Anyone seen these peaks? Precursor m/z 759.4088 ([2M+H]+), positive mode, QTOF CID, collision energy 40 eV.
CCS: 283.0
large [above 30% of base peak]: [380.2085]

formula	C21H25N5O2
rdbe	12
